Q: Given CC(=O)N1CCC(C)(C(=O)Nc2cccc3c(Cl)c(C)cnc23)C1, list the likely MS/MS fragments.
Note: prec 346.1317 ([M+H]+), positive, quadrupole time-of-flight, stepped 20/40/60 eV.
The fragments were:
[82.0657,3]
[84.0814,100]
[126.0919,12]
[193.0533,3]
[203.0374,3]
[205.0529,6]
[286.1111,3]
[328.1217,19]
[346.1323,92]
Collision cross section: 175.0
